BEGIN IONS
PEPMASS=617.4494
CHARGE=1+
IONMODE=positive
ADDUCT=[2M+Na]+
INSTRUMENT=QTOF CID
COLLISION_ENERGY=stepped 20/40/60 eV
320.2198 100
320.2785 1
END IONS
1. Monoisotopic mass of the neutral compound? 297.2304
2. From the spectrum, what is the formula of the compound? C17H31NO3
